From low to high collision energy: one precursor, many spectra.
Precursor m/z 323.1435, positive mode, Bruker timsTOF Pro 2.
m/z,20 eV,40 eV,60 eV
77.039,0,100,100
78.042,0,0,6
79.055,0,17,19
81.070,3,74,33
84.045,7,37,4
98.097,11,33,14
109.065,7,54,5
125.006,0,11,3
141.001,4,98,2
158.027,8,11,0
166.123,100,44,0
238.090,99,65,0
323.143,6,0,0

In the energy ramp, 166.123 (C10H16NO+) starts as the base peak and 77.039 (C6H5+) ends as it.
State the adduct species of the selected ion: [M+H]+. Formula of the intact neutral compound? C16H22N2O3S. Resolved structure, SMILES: C=CCNC(=O)C1(NS(=O)(=O)c2ccccc2)CCCCC1. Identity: 1-benzenesulfonamido-N-(prop-2-en-1-yl)cyclohexane-1-carboxamide.
